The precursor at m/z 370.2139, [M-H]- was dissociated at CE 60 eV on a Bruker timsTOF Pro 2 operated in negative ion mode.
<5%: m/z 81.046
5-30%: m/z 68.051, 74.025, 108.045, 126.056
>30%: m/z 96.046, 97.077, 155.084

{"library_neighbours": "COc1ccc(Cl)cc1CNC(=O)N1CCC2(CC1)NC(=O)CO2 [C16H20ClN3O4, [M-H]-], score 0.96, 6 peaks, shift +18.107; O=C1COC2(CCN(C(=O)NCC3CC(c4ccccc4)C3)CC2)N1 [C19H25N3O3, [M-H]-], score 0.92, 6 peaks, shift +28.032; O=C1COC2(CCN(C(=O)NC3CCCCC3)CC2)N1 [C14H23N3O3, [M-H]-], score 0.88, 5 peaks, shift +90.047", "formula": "C21H29N3O3", "fragments": "155.084 C7H11N2O2-, 126.056 C6H8NO2-, 97.077 C5H9N2-, 96.046 C5H6NO-, 68.051 C4H6N-", "smiles": "O=C1COC2(CCN(C(=O)NCC3(Cc4ccccc4)CCCC3)CC2)N1"}
